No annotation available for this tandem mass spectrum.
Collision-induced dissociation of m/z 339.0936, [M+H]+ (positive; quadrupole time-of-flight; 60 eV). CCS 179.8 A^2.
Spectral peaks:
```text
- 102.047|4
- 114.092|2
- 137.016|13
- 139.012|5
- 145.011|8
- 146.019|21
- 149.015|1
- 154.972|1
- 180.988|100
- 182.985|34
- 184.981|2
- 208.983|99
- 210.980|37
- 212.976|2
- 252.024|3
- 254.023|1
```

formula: C16H19ClN2O2S
smiles: Cc1ccc2c(Cl)c(C(=O)NCCN3CCOCC3)sc2c1
